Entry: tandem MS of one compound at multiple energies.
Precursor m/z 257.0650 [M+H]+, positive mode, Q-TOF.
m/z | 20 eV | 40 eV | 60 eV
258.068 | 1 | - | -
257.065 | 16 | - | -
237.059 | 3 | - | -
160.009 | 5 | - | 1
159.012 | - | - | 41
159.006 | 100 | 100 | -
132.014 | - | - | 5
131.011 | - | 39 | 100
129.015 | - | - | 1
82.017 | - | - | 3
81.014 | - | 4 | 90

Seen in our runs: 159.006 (C7H2F3O+) tops the low-energy scan, 131.011 (C6H2F3+) tops the high-energy scan.
- Assign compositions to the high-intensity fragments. 159.006 C7H2F3O+; 131.011 C6H2F3+
- Top-ranked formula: C10H7F3N4O
- What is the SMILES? Cc1nc(NC(=O)c2c(F)ccc(F)c2F)n[nH]1
- Identified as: 2,3,6-trifluoro-N-(5-methyl-1H-1,2,4-triazol-3-yl)benzamide
